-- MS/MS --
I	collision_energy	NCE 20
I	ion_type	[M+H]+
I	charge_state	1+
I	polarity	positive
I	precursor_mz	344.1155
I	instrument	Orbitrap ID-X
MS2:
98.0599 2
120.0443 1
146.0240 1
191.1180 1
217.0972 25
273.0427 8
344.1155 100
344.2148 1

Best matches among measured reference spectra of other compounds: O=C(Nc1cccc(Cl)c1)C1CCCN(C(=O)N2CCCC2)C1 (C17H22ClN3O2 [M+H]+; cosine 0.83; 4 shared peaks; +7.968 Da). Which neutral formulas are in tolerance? C8H16ClF2N9O2 (-0.4 ppm), C13H19Cl2N7 (+0.9 ppm), C18H18ClN3O2 (-1.5 ppm), C9H20ClFN7O2P (-1.9 ppm); 33 CHNOPSFCl formulas within 5 ppm. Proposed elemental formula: C18H18ClN3O2. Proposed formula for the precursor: C18H19ClN3O2+. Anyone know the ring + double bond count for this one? 11. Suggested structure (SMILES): O=C(Nc1ccc(C(=O)N2CCCC2)cc1)Nc1cccc(Cl)c1.
